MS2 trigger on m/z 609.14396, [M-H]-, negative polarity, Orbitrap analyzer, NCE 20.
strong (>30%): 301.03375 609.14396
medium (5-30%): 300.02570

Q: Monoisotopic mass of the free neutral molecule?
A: 610.1534
Q: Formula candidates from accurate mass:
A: C20H32F6O12S (-1.0 ppm), C19H31FN2O19 (+1.2 ppm), C27H30O16 (-3.5 ppm); 504 CHNOPSFCl formulas within 5 ppm
Q: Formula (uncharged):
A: C27H30O16
Q: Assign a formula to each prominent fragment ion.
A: 301.03375 C15H9O7-; 300.02570 C15H8O7-
Q: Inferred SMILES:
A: CC1OC(OCC2OC(Oc3c(-c4ccc(O)c(O)c4)oc4cc(O)cc(O)c4c3=O)C(O)C(O)C2O)C(O)C(O)C1O
Q: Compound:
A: RUTIN
